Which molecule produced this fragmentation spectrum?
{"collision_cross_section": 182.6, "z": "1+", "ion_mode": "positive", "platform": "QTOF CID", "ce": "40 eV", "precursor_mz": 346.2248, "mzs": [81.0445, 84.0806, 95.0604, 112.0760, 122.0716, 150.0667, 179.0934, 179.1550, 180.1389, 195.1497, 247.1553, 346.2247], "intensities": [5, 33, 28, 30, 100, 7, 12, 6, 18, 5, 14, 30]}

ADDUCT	[M+H]+
FORMULA	C18H27N5O2
GROUPS	amide, lactam, aniline nitrogen, piperidine, pyrimidine
SMILES	CNc1nc(C)cc(C(=O)N2CCC(CN3CCCCC3=O)CC2)n1
